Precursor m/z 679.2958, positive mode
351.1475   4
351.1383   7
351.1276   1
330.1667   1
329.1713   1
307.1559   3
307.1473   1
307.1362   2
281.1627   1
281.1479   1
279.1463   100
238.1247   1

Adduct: [2M+Na]+
Formula: C17H20N4O3
Groups: carboxylic acid; amide; benzene ring; piperidine
Smiles: C1(n2cc(C(=O)O)nn2)CCCN(C(=O)c2ccc(C)c(C)c2)C1
Instrument: Bruker timsTOF Pro 2
Collision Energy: 40 eV
Ccs: 262.4
